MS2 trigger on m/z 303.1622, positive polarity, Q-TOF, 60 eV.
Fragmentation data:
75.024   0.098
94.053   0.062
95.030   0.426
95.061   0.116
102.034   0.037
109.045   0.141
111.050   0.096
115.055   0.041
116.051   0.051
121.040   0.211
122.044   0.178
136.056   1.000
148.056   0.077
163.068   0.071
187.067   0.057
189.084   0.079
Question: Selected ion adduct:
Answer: [M+H]+
Question: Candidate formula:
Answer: C16H19FN4O
Question: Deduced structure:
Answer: C=C(C)CNC(=O)Nc1c(C)nn(-c2ccccc2F)c1C
